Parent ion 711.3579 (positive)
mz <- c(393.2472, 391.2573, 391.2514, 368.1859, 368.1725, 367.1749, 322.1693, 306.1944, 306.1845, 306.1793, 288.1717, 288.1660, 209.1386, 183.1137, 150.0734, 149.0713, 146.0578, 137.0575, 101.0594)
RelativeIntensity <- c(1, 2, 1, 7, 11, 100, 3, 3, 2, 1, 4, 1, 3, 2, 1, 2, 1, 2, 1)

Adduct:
[2M+Na]+
Empirical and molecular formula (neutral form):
C18H24N4O3
What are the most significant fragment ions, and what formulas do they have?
367.1749 C18H24N4NaO3+
Which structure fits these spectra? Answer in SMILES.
CN(C)c1cc(CNC(=O)CN2C(=O)C3CCCCC3C2=O)ccn1
Which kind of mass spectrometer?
Bruker timsTOF Pro 2
Which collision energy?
20/40/60 eV combined
CCS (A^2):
257.1
